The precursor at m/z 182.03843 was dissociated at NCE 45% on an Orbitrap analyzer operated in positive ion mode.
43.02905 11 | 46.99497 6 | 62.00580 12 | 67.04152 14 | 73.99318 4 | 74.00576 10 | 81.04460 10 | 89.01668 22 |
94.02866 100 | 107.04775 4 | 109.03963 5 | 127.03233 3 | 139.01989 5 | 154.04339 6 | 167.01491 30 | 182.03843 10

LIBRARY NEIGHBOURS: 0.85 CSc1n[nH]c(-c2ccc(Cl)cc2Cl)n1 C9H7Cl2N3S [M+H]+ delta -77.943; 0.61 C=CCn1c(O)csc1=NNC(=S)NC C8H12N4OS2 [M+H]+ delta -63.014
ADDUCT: [M+H]+
FORMULA: C7H7N3OS
NEUTRAL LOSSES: CH3 (a methyl radical) to 167.01491; CO (carbon monoxide) to 154.04339
GROUPS: thioether, furan
SMILES: n1[nH]c(-c2ccco2)nc1SC
NAME: 5-(furan-2-yl)-3-methylsulfanyl-1H-1,2,4-triazole
